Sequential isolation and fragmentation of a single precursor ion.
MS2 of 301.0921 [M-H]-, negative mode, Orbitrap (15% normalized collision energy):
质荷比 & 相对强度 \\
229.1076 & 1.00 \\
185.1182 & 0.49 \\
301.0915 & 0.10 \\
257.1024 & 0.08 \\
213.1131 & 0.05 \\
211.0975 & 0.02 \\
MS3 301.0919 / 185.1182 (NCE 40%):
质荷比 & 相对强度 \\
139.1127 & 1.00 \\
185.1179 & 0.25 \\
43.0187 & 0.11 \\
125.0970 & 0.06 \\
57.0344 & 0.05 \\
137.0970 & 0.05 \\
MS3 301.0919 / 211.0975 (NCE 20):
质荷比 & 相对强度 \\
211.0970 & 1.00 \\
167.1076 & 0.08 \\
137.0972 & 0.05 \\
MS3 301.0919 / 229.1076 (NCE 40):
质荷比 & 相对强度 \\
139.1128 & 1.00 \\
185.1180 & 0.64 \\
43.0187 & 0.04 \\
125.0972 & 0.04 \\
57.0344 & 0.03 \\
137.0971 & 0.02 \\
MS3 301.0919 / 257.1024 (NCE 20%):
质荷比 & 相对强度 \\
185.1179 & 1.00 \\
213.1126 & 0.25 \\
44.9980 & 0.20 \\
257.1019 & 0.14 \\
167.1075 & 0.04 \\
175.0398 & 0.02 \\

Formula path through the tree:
C13H17O8-, minus C3O5 gives C10H17O3-
C13H17O8-, minus C2H2O4 gives C11H15O4-
C13H17O8-, minus C2O3 gives C11H17O5-
C13H17O8-, minus CO2 gives C12H17O6-
FORMULA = C13H18O8
CLASS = Organic acids and derivatives > Carboxylic acids and derivatives > Tetracarboxylic acids and derivatives
SMILES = C=C(C(=O)O)C(CCCCCCOC(=O)C(=O)O)C(=O)O
